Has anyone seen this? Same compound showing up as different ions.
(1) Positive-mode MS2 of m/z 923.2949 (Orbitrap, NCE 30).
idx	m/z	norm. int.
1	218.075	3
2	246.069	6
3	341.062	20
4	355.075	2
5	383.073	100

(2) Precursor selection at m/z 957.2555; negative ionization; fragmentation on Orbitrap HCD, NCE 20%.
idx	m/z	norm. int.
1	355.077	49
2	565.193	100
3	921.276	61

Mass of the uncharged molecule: 922.2876 from 923.2949 as [M+H]+; 922.2861 from 957.2555 as [M+Cl]-.
{"formula": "C46H47ClN8O9S", "fragments": "from the [M+H]+ precursor, 341.062 C17H14ClN4S+", "smiles": "Cc1sc2c(c1C)C(c1ccc(Cl)cc1)=NC(CC(=O)Nc1ccc(OCCOCCOCCOCCNc3cccc4c3C(=O)N(C3CCC(=O)NC3=O)C4=O)cc1)c1nnc(C)n1-2"}
